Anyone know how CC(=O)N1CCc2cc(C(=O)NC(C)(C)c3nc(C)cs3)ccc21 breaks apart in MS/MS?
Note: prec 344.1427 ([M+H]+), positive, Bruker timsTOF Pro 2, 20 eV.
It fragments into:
344.1432	114
205.0979	110
188.0715	716
146.0613	21
140.0538	999
CCS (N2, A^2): 188.2
